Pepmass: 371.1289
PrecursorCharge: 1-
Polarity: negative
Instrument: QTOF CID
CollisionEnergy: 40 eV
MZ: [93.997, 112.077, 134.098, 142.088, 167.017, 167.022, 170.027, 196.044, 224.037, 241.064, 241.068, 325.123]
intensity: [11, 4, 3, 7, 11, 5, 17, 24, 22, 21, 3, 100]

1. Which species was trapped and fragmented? [M+HCOO]-
2. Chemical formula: C15H22N2O4S
3. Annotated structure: CNS(=O)(=O)c1ccc(CCC(=O)NCC2CCOC2)cc1
